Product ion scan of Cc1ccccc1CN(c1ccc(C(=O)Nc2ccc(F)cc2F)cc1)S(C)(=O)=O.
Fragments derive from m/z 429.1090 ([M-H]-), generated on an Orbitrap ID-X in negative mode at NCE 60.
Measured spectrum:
strong (>30%): 227.061
medium (5-30%): 225.046 226.053 239.061 78.985 63.962 136.019 329.108
weak (<5%): 212.050 211.042 115.029 199.042 170.027 304.030 219.055 116.050 195.022
